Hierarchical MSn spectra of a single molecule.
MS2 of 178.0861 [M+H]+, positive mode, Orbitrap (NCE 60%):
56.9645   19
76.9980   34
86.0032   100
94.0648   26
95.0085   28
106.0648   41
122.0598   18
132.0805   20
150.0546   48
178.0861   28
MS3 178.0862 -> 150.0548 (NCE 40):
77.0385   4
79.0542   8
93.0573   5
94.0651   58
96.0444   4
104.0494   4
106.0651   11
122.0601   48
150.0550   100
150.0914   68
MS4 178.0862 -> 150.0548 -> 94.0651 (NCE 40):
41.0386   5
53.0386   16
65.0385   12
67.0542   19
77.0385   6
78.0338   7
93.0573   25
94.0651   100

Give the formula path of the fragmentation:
C10H12NO2+ -(C2H4)-> C8H8NO2+ -(C2O2)-> C6H8N+
What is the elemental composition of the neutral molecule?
C10H11NO2
Annotation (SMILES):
O=C(O)c1ccnc2c1CCCC2
